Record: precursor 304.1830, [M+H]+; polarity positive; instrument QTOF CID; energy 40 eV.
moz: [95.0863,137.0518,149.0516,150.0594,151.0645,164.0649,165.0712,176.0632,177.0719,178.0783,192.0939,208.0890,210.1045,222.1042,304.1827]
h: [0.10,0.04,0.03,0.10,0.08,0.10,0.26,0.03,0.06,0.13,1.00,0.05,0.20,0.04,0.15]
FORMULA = C17H22FN3O
SMILES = Cn1c(N2CCOCC3(CCCC3)C2)nc2ccc(F)cc21
